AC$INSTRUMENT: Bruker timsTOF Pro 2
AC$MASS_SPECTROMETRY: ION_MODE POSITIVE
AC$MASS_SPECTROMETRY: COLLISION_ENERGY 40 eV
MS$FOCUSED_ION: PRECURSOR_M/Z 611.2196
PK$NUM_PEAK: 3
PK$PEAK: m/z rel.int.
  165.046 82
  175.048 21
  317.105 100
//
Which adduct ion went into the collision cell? [2M+Na]+
Deduce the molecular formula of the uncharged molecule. C13H18N4O2S
Putative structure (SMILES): CC(C)c1cc(NC(=O)NC(C)(C)c2nccs2)no1
Library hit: 3-[5-(propan-2-yl)-1,2-oxazol-3-yl]-1-[2-(1,3-thiazol-2-yl)propan-2-yl]urea
